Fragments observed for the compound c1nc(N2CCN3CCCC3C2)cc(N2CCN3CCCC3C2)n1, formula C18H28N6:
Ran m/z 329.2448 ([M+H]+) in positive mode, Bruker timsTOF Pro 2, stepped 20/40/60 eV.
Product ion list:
96.081  3.2 = C6H10N+ | 110.097  27.9 = C7H12N+ | 122.071  7.5 = C6H8N3+ | 125.108  3.0 = C7H13N2+ | 163.099  5.8 = C8H11N4+ | 176.118  4.0 = C10H14N3+ | 220.157  5.7 = C11H18N5+ | 232.157  6.0 = C12H18N5+ | 246.172  29.0 = C13H20N5+ | 284.187  3.0 = C16H22N5+ | 327.229  3.5 | 329.245  100.0 = C18H29N6+
CCS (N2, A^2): 186.4
